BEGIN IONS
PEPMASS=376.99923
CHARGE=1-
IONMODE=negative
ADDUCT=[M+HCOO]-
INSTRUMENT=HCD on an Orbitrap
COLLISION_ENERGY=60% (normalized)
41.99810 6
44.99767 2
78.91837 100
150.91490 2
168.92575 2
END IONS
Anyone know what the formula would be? C11H13BrN2O5. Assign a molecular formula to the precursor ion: C12H14BrN2O7-. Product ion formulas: 78.91837 Br-; 41.99810 CNO-. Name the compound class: Pyrimidine 2-deoxyribonucleosides. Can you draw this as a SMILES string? O=c1[nH]c(=O)n(C2CC(O)C(CO)O2)cc1C=CBr. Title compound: Brivudine.
